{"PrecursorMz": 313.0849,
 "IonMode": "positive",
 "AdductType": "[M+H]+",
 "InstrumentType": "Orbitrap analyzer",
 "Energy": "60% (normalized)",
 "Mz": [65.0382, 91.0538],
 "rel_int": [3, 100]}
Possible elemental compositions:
C16H13ClN4O (-0.5 ppm), C11H10F2N6O3 (-2.0 ppm), C14H17O6P (+4.3 ppm); 33 CHNOPSFCl formulas within 5 ppm
Write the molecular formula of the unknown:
C16H13ClN4O
Calculated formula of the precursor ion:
C16H14ClN4O+
Give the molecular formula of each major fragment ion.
91.0538 C7H7+
Notable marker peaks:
91.0538 = benzyl/tropylium
Moieties:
amide, benzene ring, aryl chloride
Elucidated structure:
O=C(NCc1ccccc1)c1ncn(-c2ccc(Cl)cc2)n1
